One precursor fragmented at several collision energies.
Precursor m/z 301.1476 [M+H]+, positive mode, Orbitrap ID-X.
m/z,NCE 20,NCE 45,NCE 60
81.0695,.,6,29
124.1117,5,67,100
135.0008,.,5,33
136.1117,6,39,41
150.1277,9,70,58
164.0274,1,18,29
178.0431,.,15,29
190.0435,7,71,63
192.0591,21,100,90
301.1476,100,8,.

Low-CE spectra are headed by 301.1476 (C16H21N4S+); high-CE spectra are headed by 124.1117 (C8H14N+).
Exercise: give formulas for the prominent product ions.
192.0591 C9H10N3S+, 190.0435 C9H8N3S+, 178.0431 C8H8N3S+, 164.0274 C7H6N3S+, 150.1277 C10H16N+, 136.1117 C9H14N+, 135.0008 C6H3N2S+, 124.1117 C8H14N+
Identify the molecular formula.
C16H20N4S
Please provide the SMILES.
C1CCC2CN(C3CN(c4ncnc5sccc45)C3)CC12
